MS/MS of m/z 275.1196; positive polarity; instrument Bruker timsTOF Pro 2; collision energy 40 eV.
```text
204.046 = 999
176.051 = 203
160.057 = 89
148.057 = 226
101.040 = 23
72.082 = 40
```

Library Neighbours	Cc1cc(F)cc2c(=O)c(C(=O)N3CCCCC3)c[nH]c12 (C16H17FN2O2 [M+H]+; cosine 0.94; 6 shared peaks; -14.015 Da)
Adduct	[M+H]+
Neutral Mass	274.1118
Candidate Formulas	C8H15FN8S (-0.4 ppm), C6H17F2N6O2P (+1.7 ppm), C15H15FN2O2 (+2.1 ppm), C10H16ClFN6 (+5.2 ppm); 24 CHNOPSFCl formulas within 10 ppm
Formula	C15H15FN2O2
Fragments	204.046 C11H7FNO2+; 176.051 C10H7FNO+; 148.057 C9H7FN+
Rdbe	9
Groups	amide, benzene ring, pyridine, pyrrolidine, aryl fluoride
Smiles	Cc1cc(F)cc2c(=O)c(C(=O)N3CCCC3)c[nH]c12
